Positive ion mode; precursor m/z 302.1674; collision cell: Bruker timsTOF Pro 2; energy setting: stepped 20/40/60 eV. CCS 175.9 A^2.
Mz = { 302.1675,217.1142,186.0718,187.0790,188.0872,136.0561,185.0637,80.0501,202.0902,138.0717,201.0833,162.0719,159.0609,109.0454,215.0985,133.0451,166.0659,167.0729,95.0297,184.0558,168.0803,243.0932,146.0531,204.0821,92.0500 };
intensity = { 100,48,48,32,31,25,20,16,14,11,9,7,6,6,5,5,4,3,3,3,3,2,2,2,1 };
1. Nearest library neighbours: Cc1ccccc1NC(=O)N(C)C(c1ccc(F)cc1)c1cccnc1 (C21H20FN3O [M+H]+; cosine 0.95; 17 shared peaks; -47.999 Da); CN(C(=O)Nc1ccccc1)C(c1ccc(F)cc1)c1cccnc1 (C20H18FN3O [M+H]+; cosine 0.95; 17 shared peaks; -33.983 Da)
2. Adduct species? [M+H]+
3. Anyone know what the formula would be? C17H20FN3O
4. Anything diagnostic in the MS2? 109.0454 = fluorobenzyl
5. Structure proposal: c1cc(F)ccc1C(c1cccnc1)N(C)C(=O)NC(C)C
